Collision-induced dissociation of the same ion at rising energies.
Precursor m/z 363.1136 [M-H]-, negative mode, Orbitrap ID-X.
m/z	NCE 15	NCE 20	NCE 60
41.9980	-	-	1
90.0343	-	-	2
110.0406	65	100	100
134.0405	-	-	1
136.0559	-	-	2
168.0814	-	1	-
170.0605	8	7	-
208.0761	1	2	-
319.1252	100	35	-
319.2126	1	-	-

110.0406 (C6H5FN-) becomes the base peak at high energy, while 319.1252 (C20H16FN2O-) holds that role at low energy.
Question: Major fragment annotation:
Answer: 319.1252 C20H16FN2O-, 110.0406 C6H5FN-
Question: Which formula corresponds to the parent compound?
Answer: C21H17FN2O3
Question: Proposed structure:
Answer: O=C(NCC1CN(c2ccc(F)cc2)C(=O)O1)c1cccc2ccccc12
